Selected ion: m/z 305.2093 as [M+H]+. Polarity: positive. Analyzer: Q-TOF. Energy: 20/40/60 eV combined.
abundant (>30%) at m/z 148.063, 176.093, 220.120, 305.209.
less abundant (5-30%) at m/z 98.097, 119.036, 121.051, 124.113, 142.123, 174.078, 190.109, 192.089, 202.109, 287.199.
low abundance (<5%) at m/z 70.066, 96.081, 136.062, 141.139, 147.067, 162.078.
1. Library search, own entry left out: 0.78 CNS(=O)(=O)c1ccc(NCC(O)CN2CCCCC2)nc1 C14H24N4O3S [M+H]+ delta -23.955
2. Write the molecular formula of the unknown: C15H24N6O
3. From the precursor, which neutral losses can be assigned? H2O (water) to 287.199, C5H11N (piperidine) to 220.120
4. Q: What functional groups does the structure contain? alcohol; tertiary amine; piperidine; imidazole; pyrimidine
5. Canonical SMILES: CCn1cnc2c(NCC(O)CN3CCCCC3)ncnc21
